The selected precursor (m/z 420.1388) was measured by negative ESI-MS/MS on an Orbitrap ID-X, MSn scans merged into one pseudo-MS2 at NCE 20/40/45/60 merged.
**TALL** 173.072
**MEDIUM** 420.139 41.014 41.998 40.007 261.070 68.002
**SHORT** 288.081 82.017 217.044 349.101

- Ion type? [M-H]-
- Possible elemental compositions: C23H23N3O3S (+0.2 ppm), C26H19F4N (+1.7 ppm), C18H26F3N3OS2 (-2.0 ppm), C24H24NO4P (+4.2 ppm), C19H22F2N5O2P (-4.4 ppm); 87 CHNOPSFCl formulas within 5 ppm
- Molecular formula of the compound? C23H23N3O3S
- Precursor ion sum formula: C23H22N3O3S-
- Write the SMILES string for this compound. CCN1C(=O)COc2ccc(-c3nc(NC(=O)CCc4ccccc4)sc3C)cc21
